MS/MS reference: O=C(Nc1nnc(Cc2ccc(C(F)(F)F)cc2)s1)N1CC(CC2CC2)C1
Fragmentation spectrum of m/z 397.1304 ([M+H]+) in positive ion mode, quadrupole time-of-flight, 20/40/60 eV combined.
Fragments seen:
strong (>30%): 112.113 [C7H14N+] 286.026 [C11H7F3N3OS+] 397.132 [C18H20F3N4OS+]
medium (5-30%): 67.054 [C5H7+] 85.970 93.070 [C7H9+] 95.086 [C7H11+] 139.992 [C4H2N3OS+] 159.042 [C8H6F3+] 288.023
weak (<5%): 77.039 [C6H5+] 81.070 [C6H9+] 83.990 [C3H2NS+] 91.054 [C7H7+] 138.092 [C8H12NO+] 266.020 [C11H6F2N3OS+]
Ion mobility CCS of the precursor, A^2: 201.8
